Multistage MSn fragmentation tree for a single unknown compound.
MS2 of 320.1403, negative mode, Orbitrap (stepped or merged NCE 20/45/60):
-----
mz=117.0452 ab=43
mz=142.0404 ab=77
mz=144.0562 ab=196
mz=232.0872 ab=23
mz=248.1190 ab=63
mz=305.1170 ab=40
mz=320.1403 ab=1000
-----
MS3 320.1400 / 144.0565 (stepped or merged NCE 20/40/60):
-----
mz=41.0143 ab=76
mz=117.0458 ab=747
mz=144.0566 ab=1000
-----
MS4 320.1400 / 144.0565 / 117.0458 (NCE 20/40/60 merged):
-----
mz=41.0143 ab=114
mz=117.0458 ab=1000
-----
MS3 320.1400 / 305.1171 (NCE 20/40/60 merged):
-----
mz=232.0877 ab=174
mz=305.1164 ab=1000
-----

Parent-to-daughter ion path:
C19H18N3O2-, minus C11H12O2 gives C8H6N3-, minus CHN gives C7H5N2-
C19H18N3O2-, minus CH3 gives C18H15N3O2-
Selected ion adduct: [M-H]-
Predicted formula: C19H19N3O2
In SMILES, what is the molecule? CCOC(=O)c1nc(NC(C)c2ccccc2)c2ccccc2n1
